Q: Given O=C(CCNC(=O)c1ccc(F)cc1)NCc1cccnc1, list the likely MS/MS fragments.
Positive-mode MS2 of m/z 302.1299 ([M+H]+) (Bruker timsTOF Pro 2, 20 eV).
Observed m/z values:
LARGE at m/z 194.062 [C10H9FNO2+]; 302.131 [C16H17FN3O2+]; 109.077; 123.025 [C7H4FO+].
MEDIUM at m/z 152.051 [C8H7FNO+]; 163.088.
SMALL at m/z 92.050.
Ion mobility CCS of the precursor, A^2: 164.9
